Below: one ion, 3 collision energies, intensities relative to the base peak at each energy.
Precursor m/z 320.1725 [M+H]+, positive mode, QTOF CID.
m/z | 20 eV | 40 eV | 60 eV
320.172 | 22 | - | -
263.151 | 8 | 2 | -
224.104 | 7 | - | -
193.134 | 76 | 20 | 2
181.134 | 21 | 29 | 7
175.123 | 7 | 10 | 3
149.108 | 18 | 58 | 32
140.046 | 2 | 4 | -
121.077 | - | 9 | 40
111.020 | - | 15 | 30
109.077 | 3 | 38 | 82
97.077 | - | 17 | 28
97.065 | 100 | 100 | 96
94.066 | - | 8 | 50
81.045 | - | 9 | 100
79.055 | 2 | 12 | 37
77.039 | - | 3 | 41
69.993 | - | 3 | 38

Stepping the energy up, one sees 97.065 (C6H9O+) lose its lead to 81.045 (C4H5N2+).
Q: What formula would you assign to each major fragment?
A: 193.134 C11H17N2O+, 181.134 C10H17N2O+, 149.108 C9H13N2+, 121.077 C7H9N2+, 111.020 C4H3N2O2+, 109.077 C6H9N2+, 97.077 C5H9N2+, 97.065 C6H9O+
Q: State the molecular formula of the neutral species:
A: C15H21N5O3
Q: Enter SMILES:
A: CCn1cc(C2OCCCC2CNC(=O)c2nonc2C)cn1
